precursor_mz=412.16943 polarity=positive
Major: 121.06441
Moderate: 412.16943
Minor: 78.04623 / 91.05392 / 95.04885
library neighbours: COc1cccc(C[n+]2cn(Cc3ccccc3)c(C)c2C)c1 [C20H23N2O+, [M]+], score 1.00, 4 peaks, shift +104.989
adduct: [M+H]+
neutral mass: 411.1617
formula: C22H25N3O3S
fragments: 121.06441 C8H9O+, 91.05392 C7H7+
diagnostic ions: 121.06441 = methoxybenzyl; 91.05392 = benzyl/tropylium
smiles: COc1ccc(CN2C(=O)CSC2=NN=C(C)c2ccc(OC(C)C)cc2)cc1
instrument: Orbitrap ID-X
collision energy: NCE 20/30/60 merged
